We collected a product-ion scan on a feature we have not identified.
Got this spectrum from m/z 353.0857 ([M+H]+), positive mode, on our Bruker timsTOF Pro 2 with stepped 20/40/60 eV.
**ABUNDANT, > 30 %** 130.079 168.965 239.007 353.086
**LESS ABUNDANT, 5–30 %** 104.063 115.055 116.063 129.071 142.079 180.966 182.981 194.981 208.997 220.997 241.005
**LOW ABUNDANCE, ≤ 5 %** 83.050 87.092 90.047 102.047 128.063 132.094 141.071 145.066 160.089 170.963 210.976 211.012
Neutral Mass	352.0786
Precursor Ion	C16H22BrN2O2+
Formula	C16H21BrN2O2
Smiles	NC1CCN(C(=O)C2(c3cccc(Br)c3)CCOCC2)C1
